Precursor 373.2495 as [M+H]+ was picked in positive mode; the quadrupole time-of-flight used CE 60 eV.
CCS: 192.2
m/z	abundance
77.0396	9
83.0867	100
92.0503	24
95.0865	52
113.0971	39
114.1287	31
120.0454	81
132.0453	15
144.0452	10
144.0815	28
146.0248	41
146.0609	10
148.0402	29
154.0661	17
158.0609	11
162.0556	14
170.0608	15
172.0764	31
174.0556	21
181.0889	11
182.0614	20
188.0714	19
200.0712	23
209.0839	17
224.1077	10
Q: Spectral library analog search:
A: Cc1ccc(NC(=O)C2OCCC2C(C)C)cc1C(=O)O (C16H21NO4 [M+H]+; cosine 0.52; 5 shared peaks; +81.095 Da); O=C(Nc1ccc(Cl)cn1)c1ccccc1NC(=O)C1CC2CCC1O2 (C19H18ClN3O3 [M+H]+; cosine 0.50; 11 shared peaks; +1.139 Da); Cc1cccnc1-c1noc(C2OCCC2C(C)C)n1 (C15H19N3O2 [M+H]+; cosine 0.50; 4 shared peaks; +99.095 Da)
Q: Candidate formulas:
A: C15H32N8OS (+0.7 ppm), C22H32N2O3 (+2.5 ppm), C18H36F3O2P (+4.6 ppm), C17H30F2N6O (-7.2 ppm); 29 CHNOPSFCl formulas within 10 ppm
Q: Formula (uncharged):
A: C22H32N2O3
Q: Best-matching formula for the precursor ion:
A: C22H33N2O3+
Q: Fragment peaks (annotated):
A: 146.0248 C8H4NO2+, 120.0454 C7H6NO+, 113.0971 C7H13O+, 95.0865 C7H11+, 83.0867 C6H11+
Q: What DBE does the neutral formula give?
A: 8
Q: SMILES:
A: CC(C)C1CCOC1C(=O)Nc1ccccc1C(=O)N(C)C1CCCCC1
